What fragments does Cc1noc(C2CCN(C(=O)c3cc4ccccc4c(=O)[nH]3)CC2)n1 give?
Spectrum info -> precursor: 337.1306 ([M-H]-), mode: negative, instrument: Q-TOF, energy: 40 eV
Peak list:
144.0454: 100% "C9H6NO-", 187.0519: 13% "C10H7N2O2-", 198.0431: 4% "C11H6N2O2-", 213.0669: 6% "C12H9N2O2-"
